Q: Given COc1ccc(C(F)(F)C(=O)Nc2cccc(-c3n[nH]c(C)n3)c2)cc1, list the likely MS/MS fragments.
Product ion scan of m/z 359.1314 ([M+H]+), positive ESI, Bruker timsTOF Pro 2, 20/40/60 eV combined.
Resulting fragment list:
Peak m/z, I
90.034, 8
117.045, 9
144.056, 6
158.072, 18
185.082, 43
201.077, 31
231.068, 6
248.104, 13
275.093, 8
276.100, 11
279.104, 8
291.125, 63
307.100, 7
311.131, 15
319.120, 75
339.126, 100
359.132, 26
CCS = 195.9
